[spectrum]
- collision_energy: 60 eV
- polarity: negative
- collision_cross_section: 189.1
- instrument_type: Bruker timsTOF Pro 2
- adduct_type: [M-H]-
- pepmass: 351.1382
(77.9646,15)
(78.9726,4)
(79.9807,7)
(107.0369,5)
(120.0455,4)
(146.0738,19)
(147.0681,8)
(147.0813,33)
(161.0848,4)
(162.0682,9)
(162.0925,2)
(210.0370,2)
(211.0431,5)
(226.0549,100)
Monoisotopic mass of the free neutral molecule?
352.1457
Which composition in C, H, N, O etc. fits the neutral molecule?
C17H24N2O4S
Major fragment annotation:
226.0549 C10H12NO3S-; 147.0813 C10H11O-; 146.0738 C10H10O-; 79.9807 H2NO2S-; 77.9646 NO2S-
In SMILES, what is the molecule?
CC1(C)Cc2cc(S(=O)(=O)NC3CCC(=O)NC3(C)C)ccc2O1
